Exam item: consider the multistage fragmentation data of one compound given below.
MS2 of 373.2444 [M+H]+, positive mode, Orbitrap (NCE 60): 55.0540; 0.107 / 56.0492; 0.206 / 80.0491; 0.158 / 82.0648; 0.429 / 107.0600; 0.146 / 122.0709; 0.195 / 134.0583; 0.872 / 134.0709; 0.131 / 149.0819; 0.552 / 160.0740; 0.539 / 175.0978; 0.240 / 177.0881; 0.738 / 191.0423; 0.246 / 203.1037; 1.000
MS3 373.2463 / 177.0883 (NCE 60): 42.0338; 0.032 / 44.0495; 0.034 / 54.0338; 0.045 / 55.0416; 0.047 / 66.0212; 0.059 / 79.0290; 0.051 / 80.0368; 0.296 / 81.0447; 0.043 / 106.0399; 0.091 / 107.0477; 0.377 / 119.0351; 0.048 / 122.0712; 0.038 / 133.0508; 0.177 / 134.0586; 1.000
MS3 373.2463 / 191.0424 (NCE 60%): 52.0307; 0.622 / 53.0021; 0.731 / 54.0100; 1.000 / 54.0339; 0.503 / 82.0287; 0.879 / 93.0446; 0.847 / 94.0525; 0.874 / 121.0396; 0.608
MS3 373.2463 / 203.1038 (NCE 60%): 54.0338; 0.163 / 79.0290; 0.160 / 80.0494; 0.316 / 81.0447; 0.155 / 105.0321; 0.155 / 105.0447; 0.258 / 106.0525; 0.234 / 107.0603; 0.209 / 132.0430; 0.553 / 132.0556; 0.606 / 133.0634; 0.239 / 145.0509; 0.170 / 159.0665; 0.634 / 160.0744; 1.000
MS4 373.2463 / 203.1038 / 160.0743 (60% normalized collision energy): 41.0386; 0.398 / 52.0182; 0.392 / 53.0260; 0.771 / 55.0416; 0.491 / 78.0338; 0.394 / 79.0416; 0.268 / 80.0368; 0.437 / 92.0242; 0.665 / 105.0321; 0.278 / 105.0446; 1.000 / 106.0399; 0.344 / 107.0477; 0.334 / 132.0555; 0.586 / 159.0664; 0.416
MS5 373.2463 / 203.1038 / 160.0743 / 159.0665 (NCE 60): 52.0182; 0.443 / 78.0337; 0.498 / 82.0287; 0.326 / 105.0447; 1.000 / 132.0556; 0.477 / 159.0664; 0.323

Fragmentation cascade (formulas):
C18H29N8O+, minus C11H20N2O gives C7H9N6+
C18H29N8O+, minus C9H18N2O gives C9H11N6+, minus CH3N2 gives C8H8N4+, minus H gives C8H7N4+
Which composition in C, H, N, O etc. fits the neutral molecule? C18H28N8O. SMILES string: CC1CCC(NC(=O)CN2CCN(c3ncnc4c3nnn4C)CC2)CC1.
